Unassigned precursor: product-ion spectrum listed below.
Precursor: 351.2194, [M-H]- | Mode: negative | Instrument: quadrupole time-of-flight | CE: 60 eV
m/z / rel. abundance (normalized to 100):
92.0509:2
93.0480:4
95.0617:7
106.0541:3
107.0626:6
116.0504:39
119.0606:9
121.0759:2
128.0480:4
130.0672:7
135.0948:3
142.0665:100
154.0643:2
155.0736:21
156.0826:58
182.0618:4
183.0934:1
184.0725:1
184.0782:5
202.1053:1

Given [M-H]-, one obtains M = 351.2194 + 1.0073 = 352.2267 Da.
formula_candidates=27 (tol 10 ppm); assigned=C21H28N4O; error=+1.0 ppm; rdbe=10
Consistent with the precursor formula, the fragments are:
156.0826 C11H10N-, loss of C10H17N3O
142.0665 C10H8N-, loss of C11H19N3O
119.0606 C7H7N2-, loss of C14H20N2O
116.0504 C8H6N-, loss of C13H21N3O
95.0617 C5H7N2-, loss of C16H20N2O
Substructure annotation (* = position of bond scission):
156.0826 *CCCc1c[nH]c2ccccc12
142.0665 *CCc1c[nH]c2ccccc12
116.0504 *c1c[nH]c2ccccc12
95.0617 *C(*)c1ccnn1C
Confirmed: CC(C)C(CNC(=O)CCCc1c[nH]c2ccccc12)c1ccnn1C (C21H28N4O).
